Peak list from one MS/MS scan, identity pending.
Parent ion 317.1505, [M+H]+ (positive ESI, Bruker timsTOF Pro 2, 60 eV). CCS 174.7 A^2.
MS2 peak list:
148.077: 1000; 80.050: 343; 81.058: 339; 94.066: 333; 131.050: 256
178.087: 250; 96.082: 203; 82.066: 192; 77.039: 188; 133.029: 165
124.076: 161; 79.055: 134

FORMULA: C17H20N2O4
GROUPS: carboxylic acid; tertiary amine; benzene ring
NAME: 4-{[5-(propan-2-yl)-1,3-oxazol-2-yl]methyl}-2,3,4,5-tetrahydro-1,4-benzoxazepine-5-carboxylic acid
SMILES: CC(C)c1cnc(CN2CCOc3ccccc3C2C(=O)O)o1
